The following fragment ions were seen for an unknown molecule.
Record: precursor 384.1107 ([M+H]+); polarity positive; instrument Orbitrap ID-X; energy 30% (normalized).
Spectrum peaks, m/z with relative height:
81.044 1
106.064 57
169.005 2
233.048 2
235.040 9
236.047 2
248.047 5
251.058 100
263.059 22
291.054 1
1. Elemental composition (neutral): C20H18ClN3O3
2. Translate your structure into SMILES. COc1ccc(-c2ccc(C=NNC(=O)CNc3ccccc3)o2)cc1Cl
